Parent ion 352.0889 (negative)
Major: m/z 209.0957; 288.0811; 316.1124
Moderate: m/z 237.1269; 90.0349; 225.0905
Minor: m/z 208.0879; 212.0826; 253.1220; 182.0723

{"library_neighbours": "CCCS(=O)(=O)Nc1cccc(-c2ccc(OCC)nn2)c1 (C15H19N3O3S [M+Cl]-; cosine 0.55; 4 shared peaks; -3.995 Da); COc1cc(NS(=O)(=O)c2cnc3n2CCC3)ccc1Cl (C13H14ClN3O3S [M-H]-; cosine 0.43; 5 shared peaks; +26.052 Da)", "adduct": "[M+Cl]-", "neutral_mass": "317.1198", "formula": "C16H19N3O2S", "fragments": "316.1124 C16H18N3O2S-; 288.0811 C14H14N3O2S-; 237.1269 C15H15N3-; 209.0957 C13H11N3-; 208.0879 C13H10N3-; 90.0349 C6H4N-", "neutral_losses": "ClH (hydrogen chloride) to 316.1124", "smiles": "Cc1nc(Nc2ccc(S(C)(=O)=O)cc2)cc(C2CCC2)n1", "instrument": "Orbitrap ID-X, MSn scans merged into one pseudo-MS2", "collision_energy": "stepped or merged NCE 15/20/40/60"}
